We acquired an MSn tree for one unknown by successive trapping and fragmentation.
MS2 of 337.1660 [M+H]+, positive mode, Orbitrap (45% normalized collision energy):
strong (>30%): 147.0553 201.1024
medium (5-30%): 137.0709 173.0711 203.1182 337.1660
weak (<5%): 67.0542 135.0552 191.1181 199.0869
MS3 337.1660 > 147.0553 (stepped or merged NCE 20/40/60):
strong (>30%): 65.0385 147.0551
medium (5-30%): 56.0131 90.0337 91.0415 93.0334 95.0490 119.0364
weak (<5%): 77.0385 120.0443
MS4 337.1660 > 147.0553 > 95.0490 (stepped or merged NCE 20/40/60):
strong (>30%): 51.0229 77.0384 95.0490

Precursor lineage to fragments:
C19H21N4O2+ -(C11H14N2O)-> C8H7N2O+ -(C2N2)-> C6H7O+
{"formula": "C19H20N4O2", "smiles": "c1ccc2oc(N3CCC(COc4ccc(C5CC5)nn4)C3)nc2c1"}
